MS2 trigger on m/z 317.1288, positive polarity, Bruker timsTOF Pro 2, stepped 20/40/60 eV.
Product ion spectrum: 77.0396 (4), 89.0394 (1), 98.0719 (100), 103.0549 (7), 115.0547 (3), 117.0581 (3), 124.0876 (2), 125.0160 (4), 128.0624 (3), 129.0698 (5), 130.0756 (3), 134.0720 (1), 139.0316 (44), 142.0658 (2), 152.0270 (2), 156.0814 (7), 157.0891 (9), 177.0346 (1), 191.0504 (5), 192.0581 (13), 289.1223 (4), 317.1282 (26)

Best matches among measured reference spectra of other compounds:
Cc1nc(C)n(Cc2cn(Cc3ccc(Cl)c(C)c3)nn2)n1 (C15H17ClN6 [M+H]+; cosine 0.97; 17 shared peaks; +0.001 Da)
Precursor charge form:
[M+H]+
Possible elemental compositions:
C14H22Cl2N4 (-2.0 ppm), C15H17ClN6 (+3.8 ppm), C13H13FN8O (+6.0 ppm), C12H23ClF2N2OS (+8.7 ppm), C17H20N2O2S (-9.6 ppm); 52 CHNOPSFCl formulas within 10 ppm
Determine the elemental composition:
C15H17ClN6
SMILES:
Cc1cc(Cl)ccc1Cn1cc(Cn2nc(C)nc2C)nn1
